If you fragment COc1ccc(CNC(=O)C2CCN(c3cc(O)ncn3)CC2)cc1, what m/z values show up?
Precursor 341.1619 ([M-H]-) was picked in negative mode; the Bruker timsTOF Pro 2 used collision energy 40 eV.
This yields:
(341.161,10) = C18H21N4O3-; (235.118,3) = C11H15N4O2-; (218.117,2) = C13H16NO2-; (204.076,4) = C10H10N3O2-; (178.098,3) = C9H12N3O-; (151.088,4) = C8H11N2O-; (122.036,26) = C5H4N3O-; (120.045,6) = C7H6NO-; (110.036,100) = C4H4N3O-; (109.028,3); (68.014,4) = C3H2NO-
